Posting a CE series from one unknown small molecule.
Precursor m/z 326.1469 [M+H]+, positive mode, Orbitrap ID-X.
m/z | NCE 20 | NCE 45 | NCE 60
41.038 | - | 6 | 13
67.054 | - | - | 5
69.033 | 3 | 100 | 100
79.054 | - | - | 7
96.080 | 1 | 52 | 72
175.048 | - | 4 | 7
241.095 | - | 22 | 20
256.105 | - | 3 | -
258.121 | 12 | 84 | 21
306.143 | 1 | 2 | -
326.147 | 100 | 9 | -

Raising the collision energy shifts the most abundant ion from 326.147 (C16H19F3N3O+) to 69.033 (C4H5O+).
Which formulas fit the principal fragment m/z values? 258.121 C12H15F3N3+; 241.095 C12H12F3N2+; 96.080 C6H10N+; 69.033 C4H5O+; 41.038 C3H5+. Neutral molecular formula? C16H18F3N3O. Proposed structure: O=C(C1CC1)N1CCC2CN(c3ccc(C(F)(F)F)cn3)CC21.
